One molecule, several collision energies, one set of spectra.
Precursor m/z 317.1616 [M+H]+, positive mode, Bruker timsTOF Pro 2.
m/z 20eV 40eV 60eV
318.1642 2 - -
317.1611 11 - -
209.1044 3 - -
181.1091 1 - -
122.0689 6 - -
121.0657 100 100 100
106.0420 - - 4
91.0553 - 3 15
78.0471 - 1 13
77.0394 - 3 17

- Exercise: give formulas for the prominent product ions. 121.0657 C8H9O+, 91.0553 C7H7+, 78.0471 C6H6+, 77.0394 C6H5+
- Neutral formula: C16H20N4O3
- Deduced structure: O=C1CN(c2nnc(C)o2)CCCN1Cc1ccc(OC)cc1
